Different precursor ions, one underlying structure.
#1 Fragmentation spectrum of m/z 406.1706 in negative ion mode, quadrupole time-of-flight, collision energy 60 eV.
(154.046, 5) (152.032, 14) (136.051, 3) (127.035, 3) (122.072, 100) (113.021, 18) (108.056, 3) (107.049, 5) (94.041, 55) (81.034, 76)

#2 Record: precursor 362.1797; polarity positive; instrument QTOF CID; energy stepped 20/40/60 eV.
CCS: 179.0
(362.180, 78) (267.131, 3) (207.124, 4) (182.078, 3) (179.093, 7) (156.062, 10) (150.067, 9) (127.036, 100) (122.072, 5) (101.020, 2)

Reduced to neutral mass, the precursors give 361.1724 from 406.1706 as [M+HCOO]-; 361.1724 from 362.1797 as [M+H]+.
1. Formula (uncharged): C18H21F2N5O
2. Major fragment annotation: from the [M+H]+ precursor, 179.093 C8H11N4O+; 156.062 C8H8F2N+; 150.067 C7H8N3O+; 127.036 C7H5F2+; 122.072 C6H8N3+
3. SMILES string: O=C(NCC1CN(Cc2ccc(F)c(F)c2)C1)C1CCc2nncn2C1
